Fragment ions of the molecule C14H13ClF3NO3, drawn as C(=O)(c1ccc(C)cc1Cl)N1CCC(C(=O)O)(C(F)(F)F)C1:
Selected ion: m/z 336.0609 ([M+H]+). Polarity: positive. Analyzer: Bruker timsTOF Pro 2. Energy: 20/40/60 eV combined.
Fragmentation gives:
**High [over 30%]** 153.0113
**Mid [5 to 30%]** 336.0606 [C14H14ClF3NO3+] 125.0158 [C7H6Cl+] 89.0390 [C7H5+]
**Low [up to 5%]** 98.9997
